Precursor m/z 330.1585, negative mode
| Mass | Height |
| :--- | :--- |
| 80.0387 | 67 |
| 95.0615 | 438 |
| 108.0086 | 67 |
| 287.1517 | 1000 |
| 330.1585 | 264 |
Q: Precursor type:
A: [M-H]-
Q: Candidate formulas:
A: C9H27ClN7O2P (+1.6 ppm), C16H21N5O3 (+4.0 ppm), C12H26FNO8 (+4.6 ppm); 35 CHNOPSFCl formulas within 10 ppm
Q: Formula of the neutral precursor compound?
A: C16H21N5O3
Q: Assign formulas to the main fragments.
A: 108.0086 C5H2NO2-, 95.0615 C5H7N2-, 80.0387 C4H4N2-
Q: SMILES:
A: CCc1nccn1C1CCCN(C(=O)Cn2ccc(=O)[nH]c2=O)C1
Q: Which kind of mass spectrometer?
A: Bruker timsTOF Pro 2
Q: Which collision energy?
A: 20/40/60 eV combined
Q: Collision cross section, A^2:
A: 177.3
